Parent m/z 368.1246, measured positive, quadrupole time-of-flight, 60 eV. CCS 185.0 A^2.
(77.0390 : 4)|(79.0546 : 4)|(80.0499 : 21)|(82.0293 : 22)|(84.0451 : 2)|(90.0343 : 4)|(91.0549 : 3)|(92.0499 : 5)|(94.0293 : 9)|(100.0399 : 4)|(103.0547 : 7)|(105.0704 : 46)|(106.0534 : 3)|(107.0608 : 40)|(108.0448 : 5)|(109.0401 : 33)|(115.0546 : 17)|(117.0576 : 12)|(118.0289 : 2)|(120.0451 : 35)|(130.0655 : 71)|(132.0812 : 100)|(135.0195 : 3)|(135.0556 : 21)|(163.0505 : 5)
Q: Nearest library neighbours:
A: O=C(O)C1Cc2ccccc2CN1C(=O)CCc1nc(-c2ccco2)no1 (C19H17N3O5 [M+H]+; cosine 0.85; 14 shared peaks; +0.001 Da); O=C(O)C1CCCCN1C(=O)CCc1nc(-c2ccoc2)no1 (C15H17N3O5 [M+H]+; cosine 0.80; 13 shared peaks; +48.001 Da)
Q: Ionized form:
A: [M+H]+
Q: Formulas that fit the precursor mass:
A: C19H17N3O5 (+1.4 ppm), C14H23FNO7P (-6.2 ppm), C13H23Cl2F4N3 (-8.7 ppm), C22H19ClFNO (+9.3 ppm); 107 CHNOPSFCl formulas within 10 ppm
Q: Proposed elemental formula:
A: C19H17N3O5
Q: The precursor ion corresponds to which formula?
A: C19H18N3O5+
Q: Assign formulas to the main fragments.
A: 132.0812 C9H10N+; 130.0655 C9H8N+; 105.0704 C8H9+
Q: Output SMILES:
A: O=C(O)C1Cc2ccccc2CN1C(=O)CCc1nc(-c2ccoc2)no1
